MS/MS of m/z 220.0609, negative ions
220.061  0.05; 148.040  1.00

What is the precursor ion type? [M-H]-
Candidate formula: C11H11NO4
Identify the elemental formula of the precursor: C11H10NO4-
Detected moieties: carboxylic acid, benzene ring
SMILES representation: Cc1ccc2oc(=O)n(CCC(=O)O)c2c1
Which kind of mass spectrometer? Orbitrap ID-X
CE: NCE 15%
